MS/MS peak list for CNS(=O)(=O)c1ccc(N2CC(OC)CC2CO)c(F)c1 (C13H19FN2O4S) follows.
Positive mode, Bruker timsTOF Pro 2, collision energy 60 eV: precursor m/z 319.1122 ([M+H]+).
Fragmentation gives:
**Strong** 109.045, 134.041, 135.048, 136.056, 148.057, 174.072, 175.080
**Medium** 107.030
